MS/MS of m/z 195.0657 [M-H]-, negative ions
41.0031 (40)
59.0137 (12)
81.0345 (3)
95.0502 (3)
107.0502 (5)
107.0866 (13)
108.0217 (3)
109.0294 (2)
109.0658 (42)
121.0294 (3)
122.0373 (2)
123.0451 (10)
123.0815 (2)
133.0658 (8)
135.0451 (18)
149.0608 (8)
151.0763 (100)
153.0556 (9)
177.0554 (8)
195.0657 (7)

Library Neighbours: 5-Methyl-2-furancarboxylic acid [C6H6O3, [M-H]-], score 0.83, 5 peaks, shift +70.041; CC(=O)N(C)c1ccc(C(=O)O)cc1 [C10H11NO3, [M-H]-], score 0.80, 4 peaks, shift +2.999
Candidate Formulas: C5H13ClN4O2 (+1.4 ppm), C8H14F2OS (-1.9 ppm), C10H12O4 (-3.0 ppm), C11H13FS (+4.0 ppm)
Formula: C10H12O4
Fragments: 151.0763 C9H11O2-; 135.0451 C8H7O2-; 109.0658 C7H9O-; 107.0866 C8H11-; 41.0031 C2HO-
Neutral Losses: CO2 (carbon dioxide) to 151.0763; C2H4O2 (acetic acid) to 135.0451
Rdbe: 5
Class: Pyrans / Pyranones and derivatives
Smiles: Cc1oc(=O)ccc1CCCC(=O)O
Instrument: Orbitrap ID-X
Collision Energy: NCE 30%
